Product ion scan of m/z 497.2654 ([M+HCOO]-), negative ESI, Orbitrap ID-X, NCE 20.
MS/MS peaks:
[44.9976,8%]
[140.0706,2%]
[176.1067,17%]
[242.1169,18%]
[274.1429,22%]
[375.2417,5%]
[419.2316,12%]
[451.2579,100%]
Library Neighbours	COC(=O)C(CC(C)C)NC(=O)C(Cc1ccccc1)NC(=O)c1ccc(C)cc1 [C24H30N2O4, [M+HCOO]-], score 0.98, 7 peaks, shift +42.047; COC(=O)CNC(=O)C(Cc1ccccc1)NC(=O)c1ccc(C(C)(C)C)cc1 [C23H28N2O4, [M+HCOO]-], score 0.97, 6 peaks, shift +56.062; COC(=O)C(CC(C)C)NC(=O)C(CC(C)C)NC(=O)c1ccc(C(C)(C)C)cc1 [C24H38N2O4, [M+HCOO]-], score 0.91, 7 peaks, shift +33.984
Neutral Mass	452.2675
Formula	C27H36N2O4
Smiles	O=C(NC(Cc1ccccc1)C(=O)NC(CC(C)C)C(=O)OC)c1ccc(C(C)(C)C)cc1
